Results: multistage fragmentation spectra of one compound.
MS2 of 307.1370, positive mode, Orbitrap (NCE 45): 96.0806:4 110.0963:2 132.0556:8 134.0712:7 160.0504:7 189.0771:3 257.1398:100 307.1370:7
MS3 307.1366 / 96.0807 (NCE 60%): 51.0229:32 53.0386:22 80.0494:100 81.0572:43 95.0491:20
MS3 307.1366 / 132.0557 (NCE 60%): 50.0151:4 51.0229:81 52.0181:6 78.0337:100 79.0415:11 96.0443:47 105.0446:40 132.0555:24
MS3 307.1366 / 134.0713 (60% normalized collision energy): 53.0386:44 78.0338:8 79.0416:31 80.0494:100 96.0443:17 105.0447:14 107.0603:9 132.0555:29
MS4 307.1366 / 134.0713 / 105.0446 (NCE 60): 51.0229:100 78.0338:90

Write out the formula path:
C15H17F2N4O+, minus C9H7F2N3O gives C6H10N+
C15H17F2N4O+, minus C8H11F2NO gives C7H6N3+
C15H17F2N4O+, minus C8H9F2NO gives C7H8N3+, minus CH3N gives C6H5N2+
adduct: [M+H]+
formula: C15H16F2N4O
smiles: O=C(Cn1ncc2ncccc21)N1CCC2(CC1)CC2(F)F
